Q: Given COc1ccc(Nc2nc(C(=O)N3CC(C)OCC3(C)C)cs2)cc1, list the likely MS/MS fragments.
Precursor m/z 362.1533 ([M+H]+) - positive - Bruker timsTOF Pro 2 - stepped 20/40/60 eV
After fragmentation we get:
Product m/z,INTENSITY
107.0500,2
120.0452,5
134.0612,10
150.0019,10
164.0177,9
165.0254,27
174.0256,2
190.0209,7
205.0442,29
232.0554,2
233.0391,52
251.0493,5
290.0974,100
362.1544,12
